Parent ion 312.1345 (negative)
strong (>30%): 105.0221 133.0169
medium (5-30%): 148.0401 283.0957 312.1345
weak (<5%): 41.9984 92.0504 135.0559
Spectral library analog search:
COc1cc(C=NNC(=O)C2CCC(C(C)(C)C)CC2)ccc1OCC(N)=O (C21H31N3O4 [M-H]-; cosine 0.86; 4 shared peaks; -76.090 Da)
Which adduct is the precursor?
[M-H]-
What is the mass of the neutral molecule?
313.1426
Neutral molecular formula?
C17H19N3O3
Notable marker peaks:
41.9984 = cyanate
Structure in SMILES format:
c1(OCC)ccc(C=NNC(=O)c2ccc(C)nc2)cc1OC
Which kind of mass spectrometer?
Orbitrap ID-X, MSn scans merged into one pseudo-MS2
Collision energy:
stepped or merged NCE 20/30/40/60
